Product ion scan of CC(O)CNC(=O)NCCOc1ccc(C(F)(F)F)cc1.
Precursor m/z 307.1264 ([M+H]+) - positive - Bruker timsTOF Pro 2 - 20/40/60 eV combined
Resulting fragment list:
abundant (over 30%) at m/z 206.0791 [C9H11F3NO+]	76.0763 [C3H10NO+].
less abundant (5 to 30%) at m/z 307.1269 [C13H18F3N2O3+]	289.1163 [C13H16F3N2O2+]	145.0979 [C6H13N2O2+]	145.0275 [C9H5O2+]	141.0521.
low abundance (up to 5%) at m/z 127.0864 [C6H11N2O+].
